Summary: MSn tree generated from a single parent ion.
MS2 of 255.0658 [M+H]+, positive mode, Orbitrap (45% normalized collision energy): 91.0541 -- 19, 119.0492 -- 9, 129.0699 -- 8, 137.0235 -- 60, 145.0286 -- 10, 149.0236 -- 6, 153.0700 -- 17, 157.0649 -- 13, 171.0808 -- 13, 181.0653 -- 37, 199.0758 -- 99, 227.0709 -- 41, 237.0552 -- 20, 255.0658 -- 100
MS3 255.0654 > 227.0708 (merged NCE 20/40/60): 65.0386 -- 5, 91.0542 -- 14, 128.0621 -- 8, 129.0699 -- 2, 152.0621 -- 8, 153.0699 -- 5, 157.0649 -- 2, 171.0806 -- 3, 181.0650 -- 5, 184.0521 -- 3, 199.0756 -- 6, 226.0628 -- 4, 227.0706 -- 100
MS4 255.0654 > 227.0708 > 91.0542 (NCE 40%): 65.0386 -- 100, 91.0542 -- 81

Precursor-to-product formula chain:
C15H11O4+ -(CO)-> C14H11O3+
Formula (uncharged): C15H10O4
Biosynthetic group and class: Shikimates and Phenylpropanoids > Isoflavonoids > Isoflavones
Structure, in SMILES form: O=c1c(-c2ccc(O)cc2)coc2cc(O)ccc12
Compound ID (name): daidzein
